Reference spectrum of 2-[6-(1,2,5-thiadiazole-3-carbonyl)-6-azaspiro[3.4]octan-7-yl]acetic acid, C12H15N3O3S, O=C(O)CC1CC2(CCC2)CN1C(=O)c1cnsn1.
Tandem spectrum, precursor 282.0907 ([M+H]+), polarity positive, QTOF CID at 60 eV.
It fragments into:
m/z 77.039 (0.04)
m/z 84.986 (0.10)
m/z 85.970 (0.37)
m/z 91.055 (0.03)
m/z 112.981 (1.00)
CCS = 161.1
